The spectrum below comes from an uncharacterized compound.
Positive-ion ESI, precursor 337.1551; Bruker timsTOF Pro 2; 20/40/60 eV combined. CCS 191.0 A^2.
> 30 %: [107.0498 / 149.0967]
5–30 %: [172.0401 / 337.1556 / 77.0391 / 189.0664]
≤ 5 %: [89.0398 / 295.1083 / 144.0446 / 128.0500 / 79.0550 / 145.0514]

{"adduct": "[M+H]+", "formula": "C20H20N2O3", "groups": "amide; benzene ring; pyridine", "smiles": "CCCOc1ccc(CNC(=O)c2c[nH]c(=O)c3ccccc23)cc1"}
